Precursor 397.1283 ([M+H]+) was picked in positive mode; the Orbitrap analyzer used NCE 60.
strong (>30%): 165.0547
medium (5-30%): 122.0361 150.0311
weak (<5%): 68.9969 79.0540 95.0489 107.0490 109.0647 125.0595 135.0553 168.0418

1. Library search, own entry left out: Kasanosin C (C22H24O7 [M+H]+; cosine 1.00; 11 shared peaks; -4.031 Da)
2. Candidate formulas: C22H20O7 (+0.3 ppm), C13H22F2N6O2S2 (-0.9 ppm), C15H29Cl2F2O3P (+2.7 ppm), C13H26ClFO10 (+3.0 ppm); 88 CHNOPSFCl formulas within 5 ppm
3. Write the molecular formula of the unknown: C22H20O7
4. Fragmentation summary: 165.0547 C9H9O3+; 150.0311 C8H6O3+; 122.0361 C7H6O2+
5. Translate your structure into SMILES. CC=CC1=CC2=CC(=O)C(C)(OC(=O)c3c(C)cc(O)cc3OC)C(=O)C2=CO1
6. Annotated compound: [7-methyl-6,8-dioxo-3-[(E)-prop-1-enyl]isochromen-7-yl] 4-hydroxy-2-methoxy-6-methylbenzoate
7. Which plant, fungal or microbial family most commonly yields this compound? Trichocomaceae
